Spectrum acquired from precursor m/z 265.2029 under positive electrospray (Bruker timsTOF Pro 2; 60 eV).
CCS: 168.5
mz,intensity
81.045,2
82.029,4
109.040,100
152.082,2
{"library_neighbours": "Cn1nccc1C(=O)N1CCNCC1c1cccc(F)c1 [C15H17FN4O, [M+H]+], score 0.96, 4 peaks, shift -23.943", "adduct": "[M+H]+", "neutral_mass": "264.1950", "formula": "C14H24N4O", "fragments": "109.040 C5H5N2O+, 82.029 C4H4NO+", "smiles": "Cn1cc(C(=O)NCCNC2CCCCCC2)cn1", "name": "N-[2-(cycloheptylamino)ethyl]-1-methyl-1H-pyrazole-4-carboxamide"}
